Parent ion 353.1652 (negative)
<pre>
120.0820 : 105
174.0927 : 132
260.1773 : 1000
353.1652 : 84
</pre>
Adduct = [M-H]-
Formula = C16H26N4O3S
Fragments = 260.1773 C15H22N3O-; 174.0927 C11H12NO-; 120.0820 C8H10N-
Name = N-(4-ethylphenyl)-2-[4-(methylsulfamoyl)piperazin-1-yl]propanamide
Smiles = CCc1ccc(NC(=O)C(C)N2CCN(S(=O)(=O)NC)CC2)cc1
Instrument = Bruker timsTOF Pro 2
Collision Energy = stepped 20/40/60 eV
Ccs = 189.8
